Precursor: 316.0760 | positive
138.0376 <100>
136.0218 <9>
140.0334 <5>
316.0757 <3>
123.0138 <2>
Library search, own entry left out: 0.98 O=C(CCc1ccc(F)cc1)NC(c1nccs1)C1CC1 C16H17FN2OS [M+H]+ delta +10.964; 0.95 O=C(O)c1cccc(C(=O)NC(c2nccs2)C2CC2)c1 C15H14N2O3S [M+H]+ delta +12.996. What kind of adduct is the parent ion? [M+H]+. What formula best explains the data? C15H13N3O3S. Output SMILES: O=C(NC(c1nccs1)C1CC1)c1cc(-c2ccco2)on1. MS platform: Bruker timsTOF Pro 2. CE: 20 eV. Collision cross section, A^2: 173.2.
